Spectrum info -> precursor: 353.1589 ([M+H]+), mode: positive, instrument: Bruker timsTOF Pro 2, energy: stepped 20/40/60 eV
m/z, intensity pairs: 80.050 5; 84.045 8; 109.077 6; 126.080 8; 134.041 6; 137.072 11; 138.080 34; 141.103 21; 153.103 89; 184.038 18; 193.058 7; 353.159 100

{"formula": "C17H19F3N4O", "smiles": "CCc1nn(C)c(OC)c1CNCc1ccc(C#N)cc1C(F)(F)F", "name": "4-({[(3-ethyl-5-methoxy-1-methyl-1H-pyrazol-4-yl)methyl]amino}methyl)-3-(trifluoromethyl)benzonitrile"}
